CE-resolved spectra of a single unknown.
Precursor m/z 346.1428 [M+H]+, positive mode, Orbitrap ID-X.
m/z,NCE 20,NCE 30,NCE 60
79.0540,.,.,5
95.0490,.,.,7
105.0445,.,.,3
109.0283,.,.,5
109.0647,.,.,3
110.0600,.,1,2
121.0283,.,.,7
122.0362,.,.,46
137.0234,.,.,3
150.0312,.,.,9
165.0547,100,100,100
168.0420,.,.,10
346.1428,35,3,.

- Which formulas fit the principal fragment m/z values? 165.0547 C9H9O3+; 122.0362 C7H6O2+
- Which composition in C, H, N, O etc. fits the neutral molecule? C22H19NO3
- Structure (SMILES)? COc1cccc(C(=O)Nc2ccc3c(c2)Cc2ccccc2-3)c1OC
